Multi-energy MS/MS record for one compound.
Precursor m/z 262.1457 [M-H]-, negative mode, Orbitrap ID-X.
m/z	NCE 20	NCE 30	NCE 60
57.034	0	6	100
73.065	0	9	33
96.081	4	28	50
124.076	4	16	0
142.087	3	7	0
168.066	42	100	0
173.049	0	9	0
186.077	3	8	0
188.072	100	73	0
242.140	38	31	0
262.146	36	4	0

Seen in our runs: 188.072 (C8H11FNO3-) tops the low-energy scan, 57.034 (C3H5O-) tops the high-energy scan.
- Peak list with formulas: 242.140 C12H20NO4-, 188.072 C8H11FNO3-, 168.066 C8H10NO3-, 124.076 C7H10NO-, 96.081 C6H10N-, 73.065 C4H9O-, 57.034 C3H5O-
- Deduce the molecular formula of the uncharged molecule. C12H22FNO4
- Proposed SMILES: CN(C(=O)OC(C)(C)C)C(CC(C)(C)F)C(=O)O
